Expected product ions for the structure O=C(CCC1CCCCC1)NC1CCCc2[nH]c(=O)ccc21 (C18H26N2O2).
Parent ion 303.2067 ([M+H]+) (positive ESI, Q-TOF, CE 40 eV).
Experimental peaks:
103.055 / 9 | 130.066 / 20 | 131.050 / 8 | 148.077 / 100 | 156.139 / 4.
CCS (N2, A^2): 182.3
